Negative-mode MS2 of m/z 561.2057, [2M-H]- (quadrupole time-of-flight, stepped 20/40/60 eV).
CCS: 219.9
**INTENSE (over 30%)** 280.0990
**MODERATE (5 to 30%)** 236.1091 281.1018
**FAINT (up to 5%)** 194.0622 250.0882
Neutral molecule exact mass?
281.1063
What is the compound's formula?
C14H16FNO4
Exercise: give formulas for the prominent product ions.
280.0990 C14H15FNO4-, 236.1091 C13H15FNO2-
Groups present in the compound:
carboxylic acid, lactam, methoxy, benzene ring, aryl fluoride
SMILES:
COc1ccc(C(C)N2CC(C(=O)O)CC2=O)cc1F
